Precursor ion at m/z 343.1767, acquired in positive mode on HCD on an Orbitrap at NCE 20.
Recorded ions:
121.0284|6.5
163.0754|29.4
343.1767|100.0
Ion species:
[M+H]+
Which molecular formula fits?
C18H22N4O3
Loss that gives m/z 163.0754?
C8H12N4O
Which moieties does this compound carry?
amide; lactam; benzene ring; pyrazole
Connectivity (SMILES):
CC(C)Oc1ccc(C(=O)Nc2nn(C)c3c2C(C)CC(=O)N3)cc1
